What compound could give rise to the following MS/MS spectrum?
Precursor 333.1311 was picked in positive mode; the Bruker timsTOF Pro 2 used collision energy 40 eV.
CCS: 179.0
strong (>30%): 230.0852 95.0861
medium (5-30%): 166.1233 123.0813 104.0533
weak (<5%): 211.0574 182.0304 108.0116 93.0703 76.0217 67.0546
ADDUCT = [M+H]+
NEUTRAL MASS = 332.1228
PRECURSOR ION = C14H25N2O3S2+
FRAGMENTS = 230.0852 C10H16NO3S+; 166.1233 C10H16NO+; 95.0861 C7H11+
FORMULA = C14H24N2O3S2
GROUPS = amide, sulfonamide, thioether
SMILES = O=C(NCCS(=O)(=O)N1CCSCC1)C1CC2CCC1C2
NAME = N-[2-(thiomorpholine-4-sulfonyl)ethyl]bicyclo[2.2.1]heptane-2-carboxamide
